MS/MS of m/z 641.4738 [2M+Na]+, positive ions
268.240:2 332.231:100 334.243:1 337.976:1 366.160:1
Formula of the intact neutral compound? C17H31N3O2
Peak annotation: 332.231 C17H31N3NaO2+
Name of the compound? 3-[(2-hydroxycyclohexyl)methyl]-3-methyl-1-[1-(prop-2-en-1-yl)piperidin-4-yl]urea
Resolved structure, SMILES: C=CCN1CCC(NC(=O)N(C)CC2CCCCC2O)CC1
Instrument: Bruker timsTOF Pro 2
Which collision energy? 20 eV
Collision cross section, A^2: 266.7
